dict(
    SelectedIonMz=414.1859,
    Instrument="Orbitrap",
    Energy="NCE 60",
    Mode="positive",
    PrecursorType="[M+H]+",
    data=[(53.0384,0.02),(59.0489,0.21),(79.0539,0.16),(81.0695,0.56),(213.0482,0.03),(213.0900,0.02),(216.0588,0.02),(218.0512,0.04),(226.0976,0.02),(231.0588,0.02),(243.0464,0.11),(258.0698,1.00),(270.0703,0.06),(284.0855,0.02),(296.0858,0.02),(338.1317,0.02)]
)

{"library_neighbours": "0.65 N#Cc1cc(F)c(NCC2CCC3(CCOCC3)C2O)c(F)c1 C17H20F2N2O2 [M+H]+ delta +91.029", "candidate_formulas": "C19H34ClF2NS2 (-0.7 ppm), C15H27N9OS2 (+1.5 ppm), C16H26F3N3O6 (+3.0 ppm), C22H27N3O3S (+3.2 ppm), C20H29F2N3S2 (+3.7 ppm); 55 CHNOPSFCl formulas within 5 ppm", "formula": "C22H27N3O3S", "fragments": "258.0698 C13H12N3OS+; 81.0695 C6H9+; 59.0489 C3H7O+", "smiles": "c1ncc(-c2ccc3c(c2)c(NC2CCC(OCCOC)CC2)cc(=O)n3C)s1", "name": "CD38 inhibitor 1"}
